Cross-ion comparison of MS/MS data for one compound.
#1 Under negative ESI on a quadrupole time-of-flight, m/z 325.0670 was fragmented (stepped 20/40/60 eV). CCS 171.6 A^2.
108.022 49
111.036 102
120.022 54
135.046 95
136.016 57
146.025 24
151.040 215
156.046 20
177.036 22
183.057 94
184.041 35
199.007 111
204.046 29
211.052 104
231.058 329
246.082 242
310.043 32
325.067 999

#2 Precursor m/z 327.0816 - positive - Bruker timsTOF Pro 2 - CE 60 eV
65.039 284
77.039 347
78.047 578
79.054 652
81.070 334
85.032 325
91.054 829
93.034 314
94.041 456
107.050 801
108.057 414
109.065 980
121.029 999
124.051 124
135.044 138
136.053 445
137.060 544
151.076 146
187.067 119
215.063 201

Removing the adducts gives 326.0743 from 325.0670 as [M-H]-, 326.0743 from 327.0816 as [M+H]+.
Which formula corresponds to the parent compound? C14H15FN2O4S. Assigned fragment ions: from the [M-H]- precursor, 310.043 C13H11FN2O4S-; 199.007 C8H7O4S-; 135.046 C8H7O2-; 111.036 C5H4FN2-. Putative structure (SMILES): c1(S(=O)(=O)Nc2ccc(F)cn2)cc(OC)c(OC)cc1C.
